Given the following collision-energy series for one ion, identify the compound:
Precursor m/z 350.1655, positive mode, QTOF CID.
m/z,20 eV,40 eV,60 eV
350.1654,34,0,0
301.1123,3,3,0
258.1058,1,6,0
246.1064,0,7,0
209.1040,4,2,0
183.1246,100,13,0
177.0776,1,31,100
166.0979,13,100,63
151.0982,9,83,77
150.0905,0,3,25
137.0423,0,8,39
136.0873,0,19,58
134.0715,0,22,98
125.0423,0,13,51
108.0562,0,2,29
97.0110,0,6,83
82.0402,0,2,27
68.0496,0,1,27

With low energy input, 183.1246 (C8H15N4O+) is the prominent product ion; with high energy input, 177.0776 (C8H9N4O+) is.
1. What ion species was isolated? [M+H]+
2. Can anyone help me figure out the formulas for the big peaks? 183.1246 C8H15N4O+, 177.0776 C8H9N4O+, 166.0979 C8H12N3O+, 151.0982 C7H11N4+, 136.0873 C7H10N3+, 134.0715 C7H8N3+, 125.0423 C7H9S+, 108.0562 C5H6N3+
3. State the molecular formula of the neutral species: C16H23N5O2S
4. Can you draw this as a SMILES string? c1(COC)nc2n(n1)CCCC2NC(=O)NCC(C)c1cccs1
